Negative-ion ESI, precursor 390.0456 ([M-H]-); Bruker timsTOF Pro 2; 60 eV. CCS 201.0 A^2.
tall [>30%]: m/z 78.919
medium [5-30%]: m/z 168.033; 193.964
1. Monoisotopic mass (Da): 391.0532
2. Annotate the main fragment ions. 78.919 Br-
3. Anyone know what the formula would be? C17H18BrN3O3
4. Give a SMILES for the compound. C(=O)(c1cc(C)n(-c2ccc(Br)cc2)n1)N1CCC(C(=O)O)CC1
